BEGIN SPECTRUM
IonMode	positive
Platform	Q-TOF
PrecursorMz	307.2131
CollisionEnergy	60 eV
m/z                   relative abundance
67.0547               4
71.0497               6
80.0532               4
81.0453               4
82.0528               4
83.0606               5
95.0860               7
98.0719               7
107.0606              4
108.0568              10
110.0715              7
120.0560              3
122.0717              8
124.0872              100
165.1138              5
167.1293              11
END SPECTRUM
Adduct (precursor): [M+H]+. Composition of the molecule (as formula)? C16H26N4O2. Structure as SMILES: CCC1OCCCC1C(=O)N1CCN(c2cc(C)[nH]n2)CC1. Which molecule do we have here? 1-(2-ethyloxane-3-carbonyl)-4-(5-methyl-1H-pyrazol-3-yl)piperazine.
